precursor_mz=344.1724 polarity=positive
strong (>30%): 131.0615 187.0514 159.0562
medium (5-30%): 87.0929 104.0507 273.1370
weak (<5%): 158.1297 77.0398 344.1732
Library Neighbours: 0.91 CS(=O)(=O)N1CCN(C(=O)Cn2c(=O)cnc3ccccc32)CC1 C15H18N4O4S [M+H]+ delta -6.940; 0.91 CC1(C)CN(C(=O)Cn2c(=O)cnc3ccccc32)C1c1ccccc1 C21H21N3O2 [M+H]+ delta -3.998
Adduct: [M+H]+
Neutral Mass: 343.1644
Candidate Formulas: C12H24F3N5OS (-0.7 ppm), C17H21N5O3 (+2.0 ppm), C13H25F3N3O2P (+4.3 ppm), C17H21F4N3 (-5.9 ppm); 42 CHNOPSFCl formulas within 10 ppm
Formula: C17H21N5O3
Diagnostic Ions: 77.0398 = phenyl
Smiles: CCNC(=O)N1CCN(C(=O)Cn2c(=O)cnc3ccccc32)CC1
Instrument: Bruker timsTOF Pro 2
Collision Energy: stepped 20/40/60 eV
Ccs: 173.8
